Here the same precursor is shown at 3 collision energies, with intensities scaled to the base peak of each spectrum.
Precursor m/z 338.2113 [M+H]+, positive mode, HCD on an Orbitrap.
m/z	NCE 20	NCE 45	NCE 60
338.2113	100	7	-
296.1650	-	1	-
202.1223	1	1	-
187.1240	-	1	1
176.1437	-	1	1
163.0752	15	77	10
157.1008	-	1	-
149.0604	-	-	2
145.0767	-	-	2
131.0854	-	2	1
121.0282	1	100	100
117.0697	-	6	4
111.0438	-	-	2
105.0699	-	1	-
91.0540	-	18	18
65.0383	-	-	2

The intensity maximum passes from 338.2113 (C22H28NO2+) at low energy to 121.0282 (C7H5O2+) at high energy.
- Predicted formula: C22H27NO2
- Top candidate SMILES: C1CN(C(=O)c2ccc(OCCC)cc2)CCC1Cc1ccccc1
